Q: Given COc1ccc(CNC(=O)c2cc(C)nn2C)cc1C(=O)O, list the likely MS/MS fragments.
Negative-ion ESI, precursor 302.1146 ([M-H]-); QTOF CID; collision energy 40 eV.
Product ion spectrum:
5 to 30%: 213.0911 / 119.0505 / 95.0613 | over 30%: 138.0675
CCS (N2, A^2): 183.3
